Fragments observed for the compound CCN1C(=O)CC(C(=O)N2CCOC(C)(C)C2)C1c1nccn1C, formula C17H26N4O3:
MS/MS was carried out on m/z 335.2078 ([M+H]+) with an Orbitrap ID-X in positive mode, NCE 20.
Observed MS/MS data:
83.0602 35 C4H7N2+
86.0961 25 C5H12N+
121.0760 23 C7H9N2+
138.1024 292 C7H12N3+
142.0860 52 C7H12NO2+
155.1175 23 C8H15N2O+
176.1182 28 C10H14N3+
208.1441 25 C11H18N3O+
220.1082 197 C11H14N3O2+
224.1634 46
250.1189 28 C12H16N3O3+
253.1548 58 C13H21N2O3+
290.1500 84 C15H20N3O3+
335.2076 999 C17H27N4O3+
